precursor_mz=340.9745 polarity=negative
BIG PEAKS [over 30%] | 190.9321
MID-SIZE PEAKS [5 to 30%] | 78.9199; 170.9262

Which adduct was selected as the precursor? [M-H]-. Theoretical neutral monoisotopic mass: 341.9815. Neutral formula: C13H9BrF2N2O2. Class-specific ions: 78.9199 = bromide. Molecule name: 4-bromo-2,6-difluoro-N-(4-methoxypyridin-3-yl)benzamide. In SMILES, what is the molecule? COc1ccncc1NC(=O)c1c(F)cc(Br)cc1F. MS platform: Bruker timsTOF Pro 2. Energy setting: stepped 20/40/60 eV. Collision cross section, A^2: 163.6.
